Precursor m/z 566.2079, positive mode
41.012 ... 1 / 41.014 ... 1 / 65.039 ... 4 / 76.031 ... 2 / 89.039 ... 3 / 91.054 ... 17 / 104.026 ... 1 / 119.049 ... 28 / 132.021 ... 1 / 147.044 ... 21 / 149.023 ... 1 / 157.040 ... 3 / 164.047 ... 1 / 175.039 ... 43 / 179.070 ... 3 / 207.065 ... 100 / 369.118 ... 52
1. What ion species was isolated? [M+NH4]+
2. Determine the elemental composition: C23H32O15
3. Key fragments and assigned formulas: 369.118 C17H21O9+, 207.065 C11H11O4+, 175.039 C10H7O3+, 147.044 C9H7O2+, 119.049 C8H7O+, 91.054 C7H7+
4. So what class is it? Phenylpropanoids and polyketides > Cinnamic acids and derivatives > Hydroxycinnamic acids and derivatives
5. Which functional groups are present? ester; phenol; alcohol; methoxy; glycoside; benzene ring
6. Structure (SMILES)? COc1cc(C=CC(=O)OC2C(O)C(CO)OC2(CO)OC2OC(CO)C(O)C(O)C2O)cc(OC)c1O
7. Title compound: Sibiricose A6
8. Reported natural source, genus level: Polygala
9. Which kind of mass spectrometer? Orbitrap ID-X, MSn scans merged into one pseudo-MS2
10. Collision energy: merged NCE 15/20/40/60
